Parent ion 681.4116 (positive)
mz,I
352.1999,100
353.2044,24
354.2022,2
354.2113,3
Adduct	[2M+Na]+
Neutral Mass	329.2103
Formula	C19H27N3O2
Fragments	352.1999 C19H27N3NaO2+
Instrument	Bruker timsTOF Pro 2
Collision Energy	20/40/60 eV combined
Ccs	272.8
